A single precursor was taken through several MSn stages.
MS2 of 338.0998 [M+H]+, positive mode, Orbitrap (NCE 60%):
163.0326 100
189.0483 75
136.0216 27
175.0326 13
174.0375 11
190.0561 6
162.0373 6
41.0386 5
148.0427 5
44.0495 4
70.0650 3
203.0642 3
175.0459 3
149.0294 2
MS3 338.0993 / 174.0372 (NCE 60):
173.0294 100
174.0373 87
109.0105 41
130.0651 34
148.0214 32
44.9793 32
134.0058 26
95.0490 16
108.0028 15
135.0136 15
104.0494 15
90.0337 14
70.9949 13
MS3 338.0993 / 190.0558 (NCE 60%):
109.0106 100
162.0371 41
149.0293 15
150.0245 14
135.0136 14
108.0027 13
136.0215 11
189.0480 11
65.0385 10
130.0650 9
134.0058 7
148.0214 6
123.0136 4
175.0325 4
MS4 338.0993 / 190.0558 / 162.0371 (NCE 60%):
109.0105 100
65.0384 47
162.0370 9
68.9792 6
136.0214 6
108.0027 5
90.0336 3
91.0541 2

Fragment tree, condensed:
C15H20N3O2S2+, minus C5H12N2O2S gives C10H8NS+
C15H20N3O2S2+, minus C5H10NO2S gives C10H10N2S+, minus CH2N gives C9H8NS+
Question: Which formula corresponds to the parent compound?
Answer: C15H19N3O2S2
Question: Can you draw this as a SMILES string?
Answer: CN(CC1CN(c2nc3ccccc3s2)C1)S(=O)(=O)C1CC1
